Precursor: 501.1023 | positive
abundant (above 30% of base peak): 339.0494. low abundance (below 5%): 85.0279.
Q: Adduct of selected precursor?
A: [M+H]+
Q: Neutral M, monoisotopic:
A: 500.0955
Q: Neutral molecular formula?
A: C24H20O12
Q: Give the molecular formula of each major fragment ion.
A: 339.0494 C18H11O7+; 85.0279 C4H5O2+
Q: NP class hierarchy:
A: Shikimates and Phenylpropanoids; Coumarins; Simple coumarins
Q: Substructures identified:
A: phenol; alcohol; glycoside; benzene ring
Q: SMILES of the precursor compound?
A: O=c1ccc2ccc(Oc3cc4cc(O)c(OC5OC(CO)C(O)C(O)C5O)cc4oc3=O)cc2o1
Q: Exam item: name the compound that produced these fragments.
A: demethyldaphnoretin-7-O-glucoside
Q: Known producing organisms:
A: Daphne oleoides
Q: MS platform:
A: Orbitrap ID-X
Q: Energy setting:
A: NCE 20
